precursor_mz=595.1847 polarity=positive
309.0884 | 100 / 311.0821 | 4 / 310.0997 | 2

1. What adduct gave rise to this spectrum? [2M+Na]+
2. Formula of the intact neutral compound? C12H18N2O4S
3. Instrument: Bruker timsTOF Pro 2
4. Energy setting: 20 eV
5. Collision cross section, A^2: 228.3
